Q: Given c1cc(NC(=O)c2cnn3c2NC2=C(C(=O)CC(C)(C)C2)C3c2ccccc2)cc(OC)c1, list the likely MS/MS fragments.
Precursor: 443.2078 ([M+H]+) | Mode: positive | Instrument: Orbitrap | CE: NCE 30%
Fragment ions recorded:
S, 30-100% at m/z 338.150.
M, 5-30% at m/z 216.113, 260.103, 294.160, 320.139, 443.207.
W, 0-5% at m/z 292.145.
